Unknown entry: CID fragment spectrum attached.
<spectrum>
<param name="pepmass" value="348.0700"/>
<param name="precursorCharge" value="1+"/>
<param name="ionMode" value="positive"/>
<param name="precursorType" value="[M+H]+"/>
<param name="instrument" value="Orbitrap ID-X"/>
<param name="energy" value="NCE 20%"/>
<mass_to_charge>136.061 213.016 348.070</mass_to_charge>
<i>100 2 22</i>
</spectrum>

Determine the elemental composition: C10H14N5O7P
In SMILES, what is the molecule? Nc1ncnc2c1ncn2C1OC(CO)C(OP(=O)(O)O)C1O
Annotated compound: 3'-Adenylic acid
